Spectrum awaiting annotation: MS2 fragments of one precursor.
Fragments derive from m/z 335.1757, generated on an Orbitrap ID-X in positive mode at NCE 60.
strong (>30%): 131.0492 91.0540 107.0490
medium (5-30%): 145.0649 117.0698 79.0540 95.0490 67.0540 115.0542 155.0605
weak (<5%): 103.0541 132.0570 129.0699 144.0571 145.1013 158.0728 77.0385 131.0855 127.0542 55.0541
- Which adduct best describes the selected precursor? [M+H]+
- What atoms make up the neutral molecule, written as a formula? C21H22N2O2
- Putative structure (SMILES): c1(OCCNC2CC3(CCC3)Oc3ccccc32)ccc(C#N)cc1
